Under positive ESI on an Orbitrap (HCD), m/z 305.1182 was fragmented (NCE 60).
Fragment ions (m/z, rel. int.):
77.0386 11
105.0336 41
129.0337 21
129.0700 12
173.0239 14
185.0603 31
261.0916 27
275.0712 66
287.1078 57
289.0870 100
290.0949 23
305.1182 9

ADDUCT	[M+H]+
NEUTRAL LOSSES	CH3 (a methyl radical) to 290.0949, H2O (water) to 287.1078
FORMULA	C20H16O3
SMILES	CC1(C)C=Cc2c(ccc3c(=O)cc(-c4ccccc4)oc23)O1
NAME	8,8-Dimethyl-2-phenyl-4H,8H-benzo(1,2-b:3,4-b')dipyran-4-one
MAIN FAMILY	Fabaceae
